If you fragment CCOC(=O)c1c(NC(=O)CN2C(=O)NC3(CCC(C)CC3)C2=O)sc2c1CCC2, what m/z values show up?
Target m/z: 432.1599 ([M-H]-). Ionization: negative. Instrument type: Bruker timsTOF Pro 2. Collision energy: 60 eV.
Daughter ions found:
ions:
- [90.035, 2]
- [107.991, 6]
- [134.007, 3]
- [136.023, 60]
- [164.017, 100]
- [181.098, 12]
- [183.048, 8]
Collision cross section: 204.4
